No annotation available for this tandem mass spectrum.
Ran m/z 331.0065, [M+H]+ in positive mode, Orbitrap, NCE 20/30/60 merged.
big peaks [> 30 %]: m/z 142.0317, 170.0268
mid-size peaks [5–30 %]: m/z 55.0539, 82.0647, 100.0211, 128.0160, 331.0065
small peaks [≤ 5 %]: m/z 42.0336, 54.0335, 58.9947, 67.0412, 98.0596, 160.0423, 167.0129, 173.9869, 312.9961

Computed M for [M+H]+: 331.0065 - 1.0073 = 329.9992
Neutral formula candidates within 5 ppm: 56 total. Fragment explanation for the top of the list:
C8H11FN2O7S2 +0.2 ppm, 100%
C12H12ClN2O3PS -0.8 ppm, 100%
C13H12Cl2N2O2S -1.3 ppm, 100%
Spectrum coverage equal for C13H12Cl2N2O2S and C8H11FN2O7S2. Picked C13H12Cl2N2O2S, -1.3 ppm, RDBE 8.
With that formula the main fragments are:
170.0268 C7H8NO2S+, loss of C6H5Cl2N
142.0317 C6H8NOS+, loss of C7H5Cl2NO
128.0160 C5H6NOS+, loss of C8H7Cl2NO
100.0211 C4H6NS+, loss of C9H7Cl2NO2
54.0335 C3H4N+, loss of C10H9Cl2NO2S
42.0336 C2H4N+, loss of C11H9Cl2NO2S
Explained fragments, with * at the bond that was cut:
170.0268 *C(=O)CSc1nc(C)c(C)o1
142.0317 *CSc1nc(C)c(C)o1
128.0160 *Sc1nc(C)c(C)o1
Note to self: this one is Cc1nc(SCC(=O)Nc2ccc(Cl)cc2Cl)oc1C, C13H12Cl2N2O2S.
